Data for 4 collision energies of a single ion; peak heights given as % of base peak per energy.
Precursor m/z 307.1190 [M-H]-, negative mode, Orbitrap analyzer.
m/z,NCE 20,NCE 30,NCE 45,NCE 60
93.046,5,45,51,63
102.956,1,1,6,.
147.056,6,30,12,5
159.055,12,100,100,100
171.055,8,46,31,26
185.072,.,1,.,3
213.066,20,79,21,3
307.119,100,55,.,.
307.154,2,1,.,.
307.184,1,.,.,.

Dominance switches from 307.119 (C17H15N4O2-) to 159.055 (C9H7N2O-) across the collision energy range.
Which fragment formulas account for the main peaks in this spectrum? 213.066 C12H9N2O2-; 171.055 C10H7N2O-; 159.055 C9H7N2O-; 147.056 C8H7N2O-; 93.046 C5H5N2-. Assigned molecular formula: C17H16N4O2. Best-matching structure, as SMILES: c12ccccc1[nH]c(CCCC(=O)Nc1ccncc1)nc2=O.
